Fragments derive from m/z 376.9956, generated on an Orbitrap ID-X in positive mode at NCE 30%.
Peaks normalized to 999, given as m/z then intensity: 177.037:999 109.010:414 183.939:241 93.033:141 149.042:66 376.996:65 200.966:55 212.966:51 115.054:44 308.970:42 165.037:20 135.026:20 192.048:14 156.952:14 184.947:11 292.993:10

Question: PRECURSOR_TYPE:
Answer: [M+H]+
Question: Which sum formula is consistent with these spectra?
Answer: C16H13BrN2O2S
Question: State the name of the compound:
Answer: 5-bromo-N-[2-(furan-2-yl)-2-(thiophen-3-yl)ethyl]pyridine-3-carboxamide
Question: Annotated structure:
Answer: O=C(NCC(c1ccsc1)c1ccco1)c1cncc(Br)c1
